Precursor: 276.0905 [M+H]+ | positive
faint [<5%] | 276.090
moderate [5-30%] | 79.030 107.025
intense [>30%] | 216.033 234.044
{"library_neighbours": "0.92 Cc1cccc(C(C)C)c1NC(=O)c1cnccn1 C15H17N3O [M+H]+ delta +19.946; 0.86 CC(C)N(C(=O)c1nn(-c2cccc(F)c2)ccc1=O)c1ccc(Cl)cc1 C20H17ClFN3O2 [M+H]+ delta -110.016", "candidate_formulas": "C11H15ClFN3O2 (-1.7 ppm), C14H14ClN3O (+2.5 ppm), C9H11F6N3 (-9.1 ppm); 33 CHNOPSFCl formulas within 10 ppm", "formula": "C14H14ClN3O", "smiles": "CC(C)N(C(=O)c1cnccn1)c1ccc(Cl)cc1", "instrument": "Bruker timsTOF Pro 2", "collision_energy": "20 eV", "ccs": "158.6"}
